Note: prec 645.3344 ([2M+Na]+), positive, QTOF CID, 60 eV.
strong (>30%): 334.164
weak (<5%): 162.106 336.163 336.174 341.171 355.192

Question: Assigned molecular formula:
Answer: C16H25NO5
Question: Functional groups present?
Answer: carboxylic acid, amide, pyrrolidine
Question: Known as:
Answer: (3aS,6aR)-2-[3-(oxan-4-yloxy)propanoyl]-octahydrocyclopenta[c]pyrrole-3a-carboxylic acid
Question: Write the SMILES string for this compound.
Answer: O=C(CCOC1CCOCC1)N1CC2CCCC2(C(=O)O)C1
